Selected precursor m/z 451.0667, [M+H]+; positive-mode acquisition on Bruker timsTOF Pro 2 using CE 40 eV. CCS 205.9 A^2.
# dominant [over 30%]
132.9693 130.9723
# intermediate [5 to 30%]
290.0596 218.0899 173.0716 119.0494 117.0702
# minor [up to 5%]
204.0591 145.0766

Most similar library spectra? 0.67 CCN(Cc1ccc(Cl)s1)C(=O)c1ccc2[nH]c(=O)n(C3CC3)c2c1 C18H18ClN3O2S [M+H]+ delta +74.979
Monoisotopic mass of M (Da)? 450.0587
Formula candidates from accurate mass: C10H19ClF4N4O7S (-1.1 ppm), C19H19ClN4O3S2 (+1.6 ppm), C11H22Cl2F2N2O10 (-5.6 ppm), C22H20Cl2O6 (-9.5 ppm); 412 CHNOPSFCl formulas within 10 ppm
Determine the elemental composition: C19H19ClN4O3S2
Fragment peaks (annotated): 290.0596 C13H12N3O3S+, 130.9723 C5H4ClS+
Compound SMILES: Cc1ccc(-c2nnc(SCC(=O)N(C)Cc3ccc(Cl)s3)n2CC(=O)O)cc1
